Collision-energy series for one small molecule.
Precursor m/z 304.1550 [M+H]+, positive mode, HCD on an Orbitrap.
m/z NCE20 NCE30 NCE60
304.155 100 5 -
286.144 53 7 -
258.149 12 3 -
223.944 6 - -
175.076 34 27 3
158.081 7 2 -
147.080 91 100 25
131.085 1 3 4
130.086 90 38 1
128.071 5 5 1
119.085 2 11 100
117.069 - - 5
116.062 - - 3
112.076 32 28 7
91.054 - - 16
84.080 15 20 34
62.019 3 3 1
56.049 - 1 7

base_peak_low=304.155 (C17H22NO4+); base_peak_high=119.085 (C9H11+)
Q: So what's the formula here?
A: C17H21NO4
Q: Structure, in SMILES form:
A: Cc1cc2c(cc1C)OC(C(=O)N1CCCC(C(=O)O)C1)C2
